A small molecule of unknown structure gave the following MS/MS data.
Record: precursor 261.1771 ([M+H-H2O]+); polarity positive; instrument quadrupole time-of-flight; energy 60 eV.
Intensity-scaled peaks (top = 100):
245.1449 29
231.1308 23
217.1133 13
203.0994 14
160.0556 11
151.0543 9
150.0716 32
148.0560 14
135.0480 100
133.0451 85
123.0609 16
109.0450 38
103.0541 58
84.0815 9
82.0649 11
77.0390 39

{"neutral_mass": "278.1794", "precursor_ion": "C16H22FN2+", "fragments": "245.1449 C15H18FN2+; 231.1308 C14H16FN2+; 150.0716 C9H9FN+; 135.0480 C8H6FN+; 133.0451 C9H6F+; 109.0450 C7H6F+; 103.0541 C8H7+; 77.0390 C6H5+", "formula": "C16H23FN2O", "smiles": "c1(F)ccc(CC)c(C(=O)N2CCCCC2CCN)c1"}
